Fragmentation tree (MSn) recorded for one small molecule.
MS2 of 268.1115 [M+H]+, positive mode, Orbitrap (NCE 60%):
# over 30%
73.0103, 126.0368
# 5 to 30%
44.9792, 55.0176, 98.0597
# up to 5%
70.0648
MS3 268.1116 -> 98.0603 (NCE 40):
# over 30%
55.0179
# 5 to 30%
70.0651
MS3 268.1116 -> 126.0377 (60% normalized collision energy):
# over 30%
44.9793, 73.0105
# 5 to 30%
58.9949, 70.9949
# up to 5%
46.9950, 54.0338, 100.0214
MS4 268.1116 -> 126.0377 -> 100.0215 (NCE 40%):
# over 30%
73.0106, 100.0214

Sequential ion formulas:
C12H18N3O2S+ -(C7H10N2OS)-> C5H8NO+
C12H18N3O2S+ -(C6H10N2O2)-> C6H8NS+ -(C2H2)-> C4H6NS+
Question: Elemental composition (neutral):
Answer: C12H17N3O2S
Question: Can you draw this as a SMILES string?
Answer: Cc1cnc(C(C)NC(=O)C2CCCC(=O)N2)s1
